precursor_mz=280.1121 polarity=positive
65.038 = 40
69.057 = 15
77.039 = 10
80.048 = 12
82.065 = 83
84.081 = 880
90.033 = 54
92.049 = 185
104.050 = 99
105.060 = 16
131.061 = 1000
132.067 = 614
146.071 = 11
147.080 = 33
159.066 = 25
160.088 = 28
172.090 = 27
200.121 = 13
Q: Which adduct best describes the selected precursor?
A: [M+H]+
Q: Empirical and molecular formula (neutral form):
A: C13H17N3O2S
Q: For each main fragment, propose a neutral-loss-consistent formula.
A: 132.067 C8H8N2+; 131.061 C8H7N2+; 84.081 C5H10N+; 82.065 C5H8N+; 65.038 C5H5+
Q: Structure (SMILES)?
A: Cc1nc2ccccc2n1S(=O)(=O)N1CCCCC1
Q: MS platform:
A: Bruker timsTOF Pro 2
Q: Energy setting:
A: 60 eV
Q: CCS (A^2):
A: 157.6
